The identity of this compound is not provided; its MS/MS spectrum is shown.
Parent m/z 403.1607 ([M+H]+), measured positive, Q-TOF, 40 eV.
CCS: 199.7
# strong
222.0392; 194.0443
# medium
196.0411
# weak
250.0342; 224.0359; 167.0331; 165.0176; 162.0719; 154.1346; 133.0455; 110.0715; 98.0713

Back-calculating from [M+H]+, 403.1607 - 1.0073 yields a neutral mass of 402.1534 Da.
Formula: C20H23FN4O2S, +2.1 ppm, RDBE 11 (one of 142 candidates at 10 ppm).
Top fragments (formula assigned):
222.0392 C11H9FNOS+, loss of C9H15N3O
194.0443 C10H9FNS+, loss of C10H15N3O2
In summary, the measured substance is CCC(C)n1nc(NC(=O)Cn2c(-c3ccc(F)cc3)c(C)sc2=O)cc1C, of composition C20H23FN4O2S.
